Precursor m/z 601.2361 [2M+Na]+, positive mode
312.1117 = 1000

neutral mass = 289.1227
formula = C15H16FN3O2
fragments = 312.1117 C15H16FN3NaO2+
instrument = Bruker timsTOF Pro 2
collision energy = 40 eV
ccs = 239.2
